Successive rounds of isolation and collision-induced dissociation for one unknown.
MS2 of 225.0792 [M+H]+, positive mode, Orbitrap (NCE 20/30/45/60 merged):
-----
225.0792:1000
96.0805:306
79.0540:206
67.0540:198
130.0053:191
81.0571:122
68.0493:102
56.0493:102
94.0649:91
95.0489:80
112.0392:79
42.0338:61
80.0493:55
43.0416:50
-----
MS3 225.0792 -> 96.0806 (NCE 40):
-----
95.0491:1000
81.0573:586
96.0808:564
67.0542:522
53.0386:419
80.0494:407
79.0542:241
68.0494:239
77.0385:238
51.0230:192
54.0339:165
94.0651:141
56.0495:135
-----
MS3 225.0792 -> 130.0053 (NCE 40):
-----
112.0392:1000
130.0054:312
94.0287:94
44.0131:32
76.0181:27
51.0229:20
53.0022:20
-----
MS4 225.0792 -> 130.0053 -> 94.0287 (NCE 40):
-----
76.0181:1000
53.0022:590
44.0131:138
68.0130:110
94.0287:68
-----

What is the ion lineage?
C11H14ClN2O+ -(C5H4ClNO)-> C6H10N+
C11H14ClN2O+ -(C6H9N)-> C5H5ClNO+ -(ClH)-> C5H4NO+
What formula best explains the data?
C11H13ClN2O
Exam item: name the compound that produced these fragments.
Ropanicant
Structure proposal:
Clc1ccc(OCC2CC3CC3N2)cn1
